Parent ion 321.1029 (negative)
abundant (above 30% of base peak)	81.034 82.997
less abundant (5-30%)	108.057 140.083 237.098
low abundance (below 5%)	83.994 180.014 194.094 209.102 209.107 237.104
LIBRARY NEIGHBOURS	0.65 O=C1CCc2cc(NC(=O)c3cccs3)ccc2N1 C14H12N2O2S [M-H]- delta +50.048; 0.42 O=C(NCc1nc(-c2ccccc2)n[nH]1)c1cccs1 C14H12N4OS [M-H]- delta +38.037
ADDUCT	[M-H]-
FORMULA	C14H18N4O3S
FRAGMENTS	237.098 C10H13N4O3-; 140.083 C6H10N3O-; 108.057 C5H6N3-; 82.997 C4H3S-
RDBE	8
SMILES	C(=O)(Nc1ccn(CCOC)n1)C(C)NC(=O)c1cccs1
NAME	N-[1-(2-methoxyethyl)-1H-pyrazol-3-yl]-2-[(thiophen-2-yl)formamido]propanamide
INSTRUMENT	Bruker timsTOF Pro 2
COLLISION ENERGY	40 eV
CCS	182.6
